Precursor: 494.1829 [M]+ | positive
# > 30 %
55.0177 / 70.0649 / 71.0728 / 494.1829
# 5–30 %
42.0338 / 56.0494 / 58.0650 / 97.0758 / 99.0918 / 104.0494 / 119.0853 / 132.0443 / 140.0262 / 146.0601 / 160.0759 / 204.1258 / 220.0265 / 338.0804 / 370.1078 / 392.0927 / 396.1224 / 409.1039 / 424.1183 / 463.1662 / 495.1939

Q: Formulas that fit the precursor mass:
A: C25H27ClN6O3 (+0.3 ppm), C21H25F3N8OS (+2.1 ppm), C20H36Cl2N6S2 (+2.9 ppm), C24H24F2N8S (+4.4 ppm); 178 CHNOPSFCl formulas within 5 ppm
Q: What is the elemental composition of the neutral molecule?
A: C25H27ClN6O3
Q: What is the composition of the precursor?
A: C25H27ClN6O3+
Q: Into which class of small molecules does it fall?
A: Organoheterocyclic compounds > Diazinanes > Piperazines
Q: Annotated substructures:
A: amide, methoxy, tertiary amine, aniline nitrogen, benzene ring, piperazine, pyrimidine
Q: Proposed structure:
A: c1(N2CCN(C)CC2)ccc(Nc2ncc(Cl)c(Oc3cccc(NC(=O)C=C)c3)n2)c(OC)c1
Q: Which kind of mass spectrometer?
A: Orbitrap ID-X
Q: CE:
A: stepped or merged NCE 20/45/60
